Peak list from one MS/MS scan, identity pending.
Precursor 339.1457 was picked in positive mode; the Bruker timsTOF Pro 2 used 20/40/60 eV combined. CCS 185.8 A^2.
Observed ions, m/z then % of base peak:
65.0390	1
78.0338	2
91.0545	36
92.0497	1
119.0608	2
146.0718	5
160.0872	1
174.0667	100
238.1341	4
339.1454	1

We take [M+H]+, so the intact neutral weighs 339.1457 - 1.0073 = 338.1384 Da.
Accurate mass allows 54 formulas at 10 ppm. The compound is C18H18N4O3 (+1.6 ppm, 12 rings plus double bonds).
So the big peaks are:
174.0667 C9H8N3O+, loss of C9H11NO2
146.0718 C8H8N3+, loss of C10H11NO3
91.0545 C7H7+, loss of C11H12N4O3; benzyl/tropylium
Putative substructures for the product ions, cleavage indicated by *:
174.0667 *C(=O)c1cnn2c(C)cc(C)nc12
146.0718 *c1cnn2c(C)cc(C)nc12
91.0545 *Cc1ccccc1
The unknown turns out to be benzyl 2-({5,7-dimethylpyrazolo[1,5-a]pyrimidin-3-yl}formamido)acetate; its formula is C18H18N4O3 and its SMILES is Cc1cc(C)n2ncc(C(=O)NCC(=O)OCc3ccccc3)c2n1.
